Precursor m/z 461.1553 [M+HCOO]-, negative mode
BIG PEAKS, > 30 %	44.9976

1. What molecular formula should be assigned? C20H19F3N6O
2. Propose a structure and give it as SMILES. Cn1cc(C(=O)N2CCN(c3ncnc(-c4ccccc4)c3F)CC2)c(C(F)F)n1
3. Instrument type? Orbitrap ID-X
4. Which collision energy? NCE 20%
